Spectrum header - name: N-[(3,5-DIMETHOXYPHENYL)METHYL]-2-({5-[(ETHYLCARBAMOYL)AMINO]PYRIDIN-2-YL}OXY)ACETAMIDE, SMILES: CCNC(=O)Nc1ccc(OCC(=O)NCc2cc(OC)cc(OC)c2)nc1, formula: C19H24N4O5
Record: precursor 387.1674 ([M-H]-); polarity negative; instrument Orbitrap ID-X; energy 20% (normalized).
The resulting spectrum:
strong (>30%): 123.0553 316.1281
medium (5-30%): 108.0320 178.0495 179.0686 387.1650
weak (<5%): 149.0344 299.1011
